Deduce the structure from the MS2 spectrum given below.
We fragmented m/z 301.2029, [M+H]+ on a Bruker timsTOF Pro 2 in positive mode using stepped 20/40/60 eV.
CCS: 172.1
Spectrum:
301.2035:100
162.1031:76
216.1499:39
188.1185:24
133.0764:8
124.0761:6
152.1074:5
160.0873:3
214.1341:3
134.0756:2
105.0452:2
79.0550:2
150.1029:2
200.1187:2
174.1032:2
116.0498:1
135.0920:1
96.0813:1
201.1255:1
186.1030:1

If [M+H]+ is correct, the neutral compound is 301.2029 - 1.0073 = 300.1956 Da.
11 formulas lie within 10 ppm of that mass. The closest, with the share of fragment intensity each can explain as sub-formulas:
C14H25FN4O2 -1.8 ppm, 9%
C17H24N4O +2.0 ppm, 99%
C15H29N2O2P -3.5 ppm, 8%
C10H21FN10 +7.2 ppm, 90%
C14H28N4OS -9.2 ppm, 10%
best_formula=C17H24N4O ppm_error=+2.0 rdbe=8
Assigned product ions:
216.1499 C13H18N3+, loss of C4H7NO
188.1185 C11H14N3+, loss of C6H11NO
162.1031 C9H12N3+, loss of C8H13NO
133.0764 C8H9N2+, loss of C9H16N2O
124.0761 C7H10NO+, loss of C10H15N3
So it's O=C1CCCN1C1CCN(c2ncc3c(n2)CCCC3)CC1, which fits C17H24N4O.
